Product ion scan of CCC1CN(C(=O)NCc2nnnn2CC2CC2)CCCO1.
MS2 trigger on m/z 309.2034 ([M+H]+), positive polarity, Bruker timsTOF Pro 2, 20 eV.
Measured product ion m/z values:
> 30 %:
130.1233 [C7H16NO+] 156.1027 [C8H14NO2+] 180.0890 [C7H10N5O+]
5–30 %:
309.2036 [C14H25N6O2+] 84.0452 [C4H6NO+] 128.1078 [C7H14NO+] 255.1572 [C10H19N6O2+]
≤ 5 %:
185.1295 [C9H17N2O2+]
